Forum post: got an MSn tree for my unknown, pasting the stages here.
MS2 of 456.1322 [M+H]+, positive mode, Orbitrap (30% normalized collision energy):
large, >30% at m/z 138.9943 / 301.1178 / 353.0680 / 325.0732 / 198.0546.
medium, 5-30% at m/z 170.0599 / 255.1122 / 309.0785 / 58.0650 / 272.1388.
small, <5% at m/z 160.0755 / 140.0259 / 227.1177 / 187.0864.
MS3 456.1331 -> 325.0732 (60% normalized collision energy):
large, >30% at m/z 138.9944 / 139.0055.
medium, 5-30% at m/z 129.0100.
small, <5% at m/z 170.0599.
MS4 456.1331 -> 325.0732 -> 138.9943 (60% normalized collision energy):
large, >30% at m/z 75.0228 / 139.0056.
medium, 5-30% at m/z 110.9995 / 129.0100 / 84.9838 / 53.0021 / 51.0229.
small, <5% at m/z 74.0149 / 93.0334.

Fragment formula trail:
C23H23ClN3O5+ -(C5H9NO3)-> C18H14ClN2O2+ -(C11H10N2O)-> C7H4ClO+
State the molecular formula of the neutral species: C23H22ClN3O5. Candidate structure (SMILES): CCC(NC(=O)C(Cc1cc(=O)[nH]c2ccccc12)NC(=O)c1ccc(Cl)cc1)C(=O)O.
